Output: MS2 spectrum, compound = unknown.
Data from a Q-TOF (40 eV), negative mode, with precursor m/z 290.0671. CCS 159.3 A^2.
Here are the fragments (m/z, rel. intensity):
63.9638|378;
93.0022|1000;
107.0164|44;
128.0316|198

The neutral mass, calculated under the [M-H]- assumption, is 290.0671 + 1.0073 = 291.0744 Da.
Only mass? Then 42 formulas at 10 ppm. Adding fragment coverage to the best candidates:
C12H15F2NO3S +1.1 ppm, 100%
C6H16F2N5O2PS +4.6 ppm, 100%
C15H14FNO2S +5.0 ppm, 100%
C12H18FNO2S2 -6.6 ppm, 100%
C7H18FN3O4S2 +7.2 ppm, 100%
Fragment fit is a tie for C12H15F2NO3S and C15H14FNO2S. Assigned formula C12H15F2NO3S (+1.1 ppm, RDBE 5).
So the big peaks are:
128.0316 C6H4F2N-, loss of C6H10O3S
107.0164 C3H7O2S-, loss of C9H7F2NO
93.0022 C2H5O2S-, loss of C10H9F2NO
63.9638 O2S-, loss of C12H14F2NO
Interpreted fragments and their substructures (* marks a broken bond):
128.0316 *Nc1cc(F)ccc1F
107.0164 *S(=O)(=O)C(C)C
It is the C12H15F2NO3S compound drawn as CC(C)S(=O)(=O)C(C)C(=O)Nc1cc(F)ccc1F.
